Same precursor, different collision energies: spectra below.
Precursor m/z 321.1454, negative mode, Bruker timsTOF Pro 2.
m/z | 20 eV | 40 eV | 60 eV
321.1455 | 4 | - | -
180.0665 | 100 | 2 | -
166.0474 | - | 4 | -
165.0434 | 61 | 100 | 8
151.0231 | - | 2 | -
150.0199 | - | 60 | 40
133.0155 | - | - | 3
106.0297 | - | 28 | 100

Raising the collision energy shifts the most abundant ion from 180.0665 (C9H10NO3-) to 106.0297 (C6H4NO-).
{"adduct": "[M-H]-", "formula": "C16H22N2O5", "smiles": "COC(=O)c1ccc(NC(=O)N(C)C2(CO)CCC2)c(OC)c1"}
